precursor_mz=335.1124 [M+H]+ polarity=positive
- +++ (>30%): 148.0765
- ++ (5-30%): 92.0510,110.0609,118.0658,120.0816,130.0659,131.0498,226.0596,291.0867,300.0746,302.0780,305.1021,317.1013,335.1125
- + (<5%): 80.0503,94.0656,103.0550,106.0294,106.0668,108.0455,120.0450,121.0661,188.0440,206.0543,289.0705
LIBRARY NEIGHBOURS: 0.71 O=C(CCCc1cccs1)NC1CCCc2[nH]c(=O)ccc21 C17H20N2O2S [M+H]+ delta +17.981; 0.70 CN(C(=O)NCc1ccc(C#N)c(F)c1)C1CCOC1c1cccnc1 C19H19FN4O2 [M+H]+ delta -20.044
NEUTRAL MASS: 334.1041
FORMULA: C16H13F3N4O
NEUTRAL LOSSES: H2O (water) to 317.1013; CH2O (formaldehyde) to 305.1021
SMILES: N#Cc1ccc(C(F)(F)F)nc1NC1CCOC1c1cccnc1
INSTRUMENT: Bruker timsTOF Pro 2
COLLISION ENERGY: 40 eV
CCS: 171.8
